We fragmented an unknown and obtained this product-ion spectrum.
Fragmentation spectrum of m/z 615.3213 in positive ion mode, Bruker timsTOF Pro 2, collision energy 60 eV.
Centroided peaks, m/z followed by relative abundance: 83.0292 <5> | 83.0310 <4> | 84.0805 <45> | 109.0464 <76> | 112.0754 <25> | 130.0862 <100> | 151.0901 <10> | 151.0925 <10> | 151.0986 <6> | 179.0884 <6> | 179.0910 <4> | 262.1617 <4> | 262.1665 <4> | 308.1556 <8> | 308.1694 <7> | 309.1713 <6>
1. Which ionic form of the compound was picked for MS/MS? [2M+H]+
2. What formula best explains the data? C17H22FNO3
3. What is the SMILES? CC(CCc1ccccc1F)C(=O)N1CCC(C)(C(=O)O)C1
